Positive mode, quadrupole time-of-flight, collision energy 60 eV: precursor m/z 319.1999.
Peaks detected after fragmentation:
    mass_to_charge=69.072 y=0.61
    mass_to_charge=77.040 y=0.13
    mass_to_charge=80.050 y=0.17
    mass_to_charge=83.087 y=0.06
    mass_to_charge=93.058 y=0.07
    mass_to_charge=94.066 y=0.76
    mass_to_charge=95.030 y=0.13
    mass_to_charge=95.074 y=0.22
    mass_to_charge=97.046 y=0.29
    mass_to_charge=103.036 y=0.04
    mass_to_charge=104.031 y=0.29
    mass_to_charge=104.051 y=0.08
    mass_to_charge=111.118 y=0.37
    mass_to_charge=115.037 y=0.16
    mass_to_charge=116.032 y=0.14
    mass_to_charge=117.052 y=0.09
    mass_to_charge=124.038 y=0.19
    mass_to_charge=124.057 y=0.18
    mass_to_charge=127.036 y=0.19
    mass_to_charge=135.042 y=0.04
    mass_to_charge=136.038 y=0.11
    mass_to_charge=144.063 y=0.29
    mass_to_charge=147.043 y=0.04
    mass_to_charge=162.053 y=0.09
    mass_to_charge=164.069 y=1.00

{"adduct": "[M+H]+", "formula": "C16H25F3N2O", "smiles": "CC(C)(C(=O)NCC12CNCC1(C(F)(F)F)C2)C1CCCC1"}
